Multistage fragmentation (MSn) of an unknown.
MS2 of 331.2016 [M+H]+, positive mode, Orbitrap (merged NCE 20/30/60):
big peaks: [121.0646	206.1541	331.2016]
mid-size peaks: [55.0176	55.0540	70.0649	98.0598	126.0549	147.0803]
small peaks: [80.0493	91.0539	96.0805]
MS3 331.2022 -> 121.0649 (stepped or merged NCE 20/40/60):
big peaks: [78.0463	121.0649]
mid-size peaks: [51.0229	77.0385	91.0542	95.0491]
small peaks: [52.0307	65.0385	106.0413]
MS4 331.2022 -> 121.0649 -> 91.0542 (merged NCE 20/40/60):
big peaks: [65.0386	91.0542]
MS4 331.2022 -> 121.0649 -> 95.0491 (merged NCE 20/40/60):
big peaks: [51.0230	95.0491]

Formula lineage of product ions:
C19H27N2O3+ -(C11H18N2O2)-> C8H9O+ -(CH2O)-> C7H7+
C19H27N2O3+ -(C11H18N2O2)-> C8H9O+ -(C2H2)-> C6H7O+
Question: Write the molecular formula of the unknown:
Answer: C19H26N2O3
Question: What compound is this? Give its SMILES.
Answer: C1CC(C(=O)N2CCCC(Cc3ccc(OC)cc3)C2)CC(=O)N1
